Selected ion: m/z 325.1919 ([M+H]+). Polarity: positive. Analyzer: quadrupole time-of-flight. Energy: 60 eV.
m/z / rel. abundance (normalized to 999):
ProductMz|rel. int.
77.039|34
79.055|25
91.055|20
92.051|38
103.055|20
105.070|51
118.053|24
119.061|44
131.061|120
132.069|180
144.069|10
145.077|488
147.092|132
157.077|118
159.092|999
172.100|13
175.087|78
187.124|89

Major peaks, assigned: 159.092 C10H11N2+; 147.092 C9H11N2+; 145.077 C9H9N2+; 132.069 C8H8N2+; 131.061 C8H7N2+. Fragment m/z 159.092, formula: C10H11N2+. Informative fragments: 77.039 = phenyl. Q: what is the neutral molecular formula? C20H24N2O2. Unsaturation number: 10. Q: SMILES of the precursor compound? n1c(CC)n(CC(O)COc2cc(C)ccc2C)c2ccccc12.
